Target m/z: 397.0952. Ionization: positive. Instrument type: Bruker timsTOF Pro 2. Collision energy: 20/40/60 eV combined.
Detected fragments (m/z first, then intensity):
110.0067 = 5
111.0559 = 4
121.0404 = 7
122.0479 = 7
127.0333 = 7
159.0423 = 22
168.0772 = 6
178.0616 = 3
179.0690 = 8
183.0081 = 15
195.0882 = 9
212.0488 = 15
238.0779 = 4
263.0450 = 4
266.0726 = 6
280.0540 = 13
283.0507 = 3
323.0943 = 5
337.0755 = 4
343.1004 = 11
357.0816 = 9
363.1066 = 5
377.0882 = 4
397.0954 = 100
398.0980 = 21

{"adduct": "[M+H]+", "formula": "C17H15F3N4O2S", "smiles": "Cn1c(N)c(-c2csc(Cc3cccc(C(F)(F)F)c3)n2)c(=O)n(C)c1=O"}
